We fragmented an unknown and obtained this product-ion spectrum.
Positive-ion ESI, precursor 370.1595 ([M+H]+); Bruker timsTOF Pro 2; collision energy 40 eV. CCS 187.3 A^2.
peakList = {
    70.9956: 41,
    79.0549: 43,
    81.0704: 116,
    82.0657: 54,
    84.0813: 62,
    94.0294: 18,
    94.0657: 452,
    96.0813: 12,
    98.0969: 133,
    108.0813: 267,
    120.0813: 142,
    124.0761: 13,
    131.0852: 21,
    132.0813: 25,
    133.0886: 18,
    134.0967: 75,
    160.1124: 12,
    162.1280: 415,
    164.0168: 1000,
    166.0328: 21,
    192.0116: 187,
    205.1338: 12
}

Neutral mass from [M+H]+: 370.1595 - 1.0073 = 369.1522 Da.
Mass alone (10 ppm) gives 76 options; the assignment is C20H23N3O2S, error +3.0 ppm, RDBE 11.
Reading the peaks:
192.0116 C9H6NO2S+, loss of C11H18N2
164.0168 C8H6NOS+, loss of C12H18N2O
162.1280 C11H16N+, loss of C9H8N2O2S
108.0813 C7H10N+, loss of C13H14N2O2S
94.0657 C6H8N+, loss of C14H16N2O2S
Annotation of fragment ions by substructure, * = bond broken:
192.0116 *C(=O)Cc1csc(-c2ccoc2)n1
164.0168 *Cc1csc(-c2ccoc2)n1
162.1280 *CCCCCC(*)c1cccn1C
108.0813 *CC(*)c1cccn1C
Structure: C1CCCCN(C(=O)Cc2csc(-c3ccoc3)n2)C1c1cccn1C (C20H23N3O2S).
